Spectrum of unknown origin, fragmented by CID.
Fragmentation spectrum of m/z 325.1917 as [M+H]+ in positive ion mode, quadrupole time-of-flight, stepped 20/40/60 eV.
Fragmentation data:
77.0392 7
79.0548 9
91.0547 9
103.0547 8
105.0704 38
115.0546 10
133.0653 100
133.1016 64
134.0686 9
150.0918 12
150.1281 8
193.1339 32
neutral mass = 324.1838
precursor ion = C20H25N2O2+
fragments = 193.1339 C11H17N2O+, 150.0918 C9H12NO+, 133.1016 C10H13+, 133.0653 C9H9O+, 115.0546 C9H7+, 105.0704 C8H9+, 91.0547 C7H7+, 79.0548 C6H7+
diagnostic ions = 91.0547 = benzyl/tropylium; 77.0392 = phenyl
formula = C20H24N2O2
rdbe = 10
groups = alcohol, urea, benzene ring
smiles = Cc1cc(C)cc(CCNC(=O)NC2c3ccccc3CC2O)c1
name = 1-[2-(3,5-dimethylphenyl)ethyl]-3-[(1R,2S)-2-hydroxy-2,3-dihydro-1H-inden-1-yl]urea
